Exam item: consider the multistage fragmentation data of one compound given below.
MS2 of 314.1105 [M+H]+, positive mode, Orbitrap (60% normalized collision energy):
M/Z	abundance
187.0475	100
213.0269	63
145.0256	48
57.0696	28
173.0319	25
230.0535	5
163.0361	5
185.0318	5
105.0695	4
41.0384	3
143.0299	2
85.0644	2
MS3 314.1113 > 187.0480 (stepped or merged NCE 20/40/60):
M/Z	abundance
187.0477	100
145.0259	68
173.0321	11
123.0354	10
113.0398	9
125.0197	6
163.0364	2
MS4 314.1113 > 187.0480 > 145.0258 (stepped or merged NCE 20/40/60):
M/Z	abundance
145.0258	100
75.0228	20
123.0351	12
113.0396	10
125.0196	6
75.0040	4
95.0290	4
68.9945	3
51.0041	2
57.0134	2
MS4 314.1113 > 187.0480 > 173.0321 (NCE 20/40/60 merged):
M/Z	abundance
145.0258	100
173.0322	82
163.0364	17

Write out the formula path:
C14H15F3N3O2+ -(C6H9NO2)-> C8H6F3N2+ -(CH2N2)-> C7H4F3+
C14H15F3N3O2+ -(C6H9NO2)-> C8H6F3N2+ -(CH2)-> C7H4F3N2+
Q: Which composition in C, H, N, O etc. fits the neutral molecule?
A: C14H14F3N3O2
Q: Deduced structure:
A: CCCCC(=O)Nc1nnc(-c2ccc(C(F)(F)F)cc2)o1
